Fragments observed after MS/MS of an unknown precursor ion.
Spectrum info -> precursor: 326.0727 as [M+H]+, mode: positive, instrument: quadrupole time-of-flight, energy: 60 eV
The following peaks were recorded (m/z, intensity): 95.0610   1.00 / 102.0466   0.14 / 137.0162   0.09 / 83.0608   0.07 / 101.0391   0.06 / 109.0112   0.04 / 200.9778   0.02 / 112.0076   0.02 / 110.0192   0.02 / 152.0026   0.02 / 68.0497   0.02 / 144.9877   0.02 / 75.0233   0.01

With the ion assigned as [M+H]+, the free molecule has mass 326.0727 - 1.0073 = 325.0654.
Formula: C14H16ClN3O2S, +0.8 ppm, RDBE 8 (one of 80 candidates at 10 ppm).
Going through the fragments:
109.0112 C6H5S+, loss of C8H12ClN3O2
102.0466 C8H6+, loss of C6H11ClN3O2S
101.0391 C8H5+, loss of C6H12ClN3O2S
95.0610 C5H7N2+, loss of C9H10ClNO2S
83.0608 C4H7N2+, loss of C10H10ClNO2S
Annotated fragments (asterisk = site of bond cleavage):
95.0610 *Cc1ccnn1C
83.0608 *c1ccnn1C
Annotation: CN(Cc1ccnn1C)C1CS(=O)(=O)c2ccc(Cl)cc21, C14H16ClN3O2S
